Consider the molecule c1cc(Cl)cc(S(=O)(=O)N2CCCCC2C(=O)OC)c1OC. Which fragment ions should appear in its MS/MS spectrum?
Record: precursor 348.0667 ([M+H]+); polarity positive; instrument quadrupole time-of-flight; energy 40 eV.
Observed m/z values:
TALL [30-100%]: 204.9724 / 157.0055 / 113.0157 / 111.0000 / 77.0386. MEDIUM [5-30%]: 288.0454 / 141.0105 / 129.0105 / 98.0604 / 84.0805 / 83.0730.
